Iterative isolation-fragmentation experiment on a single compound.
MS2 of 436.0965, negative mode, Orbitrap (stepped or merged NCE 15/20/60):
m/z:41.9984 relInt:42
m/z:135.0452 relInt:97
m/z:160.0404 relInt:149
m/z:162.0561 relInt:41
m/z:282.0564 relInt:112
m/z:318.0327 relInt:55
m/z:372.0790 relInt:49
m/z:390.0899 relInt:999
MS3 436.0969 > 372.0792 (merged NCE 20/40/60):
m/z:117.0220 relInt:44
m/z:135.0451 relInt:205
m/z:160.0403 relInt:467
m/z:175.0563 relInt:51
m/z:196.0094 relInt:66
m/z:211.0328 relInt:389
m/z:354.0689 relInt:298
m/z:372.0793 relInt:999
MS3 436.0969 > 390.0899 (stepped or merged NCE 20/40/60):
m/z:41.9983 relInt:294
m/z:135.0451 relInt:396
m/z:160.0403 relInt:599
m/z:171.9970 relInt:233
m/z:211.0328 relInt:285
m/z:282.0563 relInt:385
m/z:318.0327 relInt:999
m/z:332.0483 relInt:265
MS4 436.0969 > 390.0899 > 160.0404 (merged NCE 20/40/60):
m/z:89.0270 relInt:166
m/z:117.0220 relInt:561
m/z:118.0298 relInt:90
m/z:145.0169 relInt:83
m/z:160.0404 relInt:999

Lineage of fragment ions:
C21H20ClFNO6- -(CH4O3)-> C20H16ClFNO3-
C21H20ClFNO6- -(CH2O2)-> C20H18ClFNO4- -(C11H12ClFO2)-> C9H6NO2-
adduct	[M+HCOO]-
formula	C20H19ClFNO4
class	Organoheterocyclic compounds > Benzopyrans > 1-benzopyrans
smiles	CC(=O)c1ccc2c(c1)C(NC(=O)c1ccc(F)c(Cl)c1)C(O)C(C)(C)O2
name	Tonabersat
